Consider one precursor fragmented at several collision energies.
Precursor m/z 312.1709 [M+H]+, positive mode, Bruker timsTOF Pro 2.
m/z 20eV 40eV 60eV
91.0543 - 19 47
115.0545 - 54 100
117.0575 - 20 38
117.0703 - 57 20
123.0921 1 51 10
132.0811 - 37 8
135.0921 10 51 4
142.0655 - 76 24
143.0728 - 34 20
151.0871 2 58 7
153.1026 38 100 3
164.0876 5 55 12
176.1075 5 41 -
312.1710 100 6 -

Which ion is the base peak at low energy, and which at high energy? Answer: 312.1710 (C18H22N3O2+) and 115.0545 (C9H7+), respectively.
1. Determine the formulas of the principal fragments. 176.1075 C11H14NO+; 153.1026 C8H13N2O+; 151.0871 C8H11N2O+; 143.0728 C10H9N+; 142.0655 C10H8N+; 135.0921 C8H11N2+; 132.0811 C9H10N+; 123.0921 C7H11N2+
2. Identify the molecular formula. C18H21N3O2
3. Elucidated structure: Cn1nccc1C1OCCC1C(=O)NCC1Cc2ccccc21
